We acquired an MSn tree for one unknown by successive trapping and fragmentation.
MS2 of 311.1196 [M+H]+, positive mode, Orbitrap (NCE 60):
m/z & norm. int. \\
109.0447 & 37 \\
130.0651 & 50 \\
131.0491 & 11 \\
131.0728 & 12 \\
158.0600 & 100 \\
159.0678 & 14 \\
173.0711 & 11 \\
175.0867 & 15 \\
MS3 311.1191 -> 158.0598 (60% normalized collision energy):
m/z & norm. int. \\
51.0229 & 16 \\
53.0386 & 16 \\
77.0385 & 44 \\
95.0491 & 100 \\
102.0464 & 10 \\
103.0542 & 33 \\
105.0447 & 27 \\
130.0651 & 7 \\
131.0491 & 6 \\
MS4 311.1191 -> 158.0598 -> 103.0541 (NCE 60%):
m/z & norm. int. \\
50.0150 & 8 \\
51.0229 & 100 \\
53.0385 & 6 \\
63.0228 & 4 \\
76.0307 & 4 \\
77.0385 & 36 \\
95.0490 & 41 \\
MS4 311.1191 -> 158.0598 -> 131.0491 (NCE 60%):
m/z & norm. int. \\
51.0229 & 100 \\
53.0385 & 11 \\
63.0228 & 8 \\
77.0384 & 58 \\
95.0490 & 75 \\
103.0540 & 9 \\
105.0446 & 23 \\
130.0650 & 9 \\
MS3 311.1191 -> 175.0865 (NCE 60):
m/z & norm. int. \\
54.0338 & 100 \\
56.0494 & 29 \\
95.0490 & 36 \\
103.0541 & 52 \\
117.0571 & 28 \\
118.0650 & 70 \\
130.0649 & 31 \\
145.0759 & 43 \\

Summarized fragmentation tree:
C18H16FN2O2+ -(C8H8FNO)-> C10H8NO+ -(C2HNO)-> C8H7+
C18H16FN2O2+ -(C8H8FNO)-> C10H8NO+ -(CHN)-> C9H7O+
C18H16FN2O2+ -(C8H5FO)-> C10H11N2O+
FORMULA	C18H15FN2O2
SMILES	O=C(Cc1ccc(F)cc1)NCc1ccc(-c2ccoc2)nc1
